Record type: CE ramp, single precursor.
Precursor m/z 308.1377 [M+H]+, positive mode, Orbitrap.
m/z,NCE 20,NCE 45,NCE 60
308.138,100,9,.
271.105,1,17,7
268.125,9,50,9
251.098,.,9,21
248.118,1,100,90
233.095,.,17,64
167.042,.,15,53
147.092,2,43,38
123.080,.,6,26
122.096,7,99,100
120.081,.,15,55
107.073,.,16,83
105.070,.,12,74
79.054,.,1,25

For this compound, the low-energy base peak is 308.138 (C16H17F3N3+) and the high-energy base peak is 122.096 (C8H12N+).
Provide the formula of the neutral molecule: C16H16F3N3. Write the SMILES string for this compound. NC(=Nc1ccccc1C(F)(F)F)Nc1cc(C)cc(C)c1. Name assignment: 1A-116.
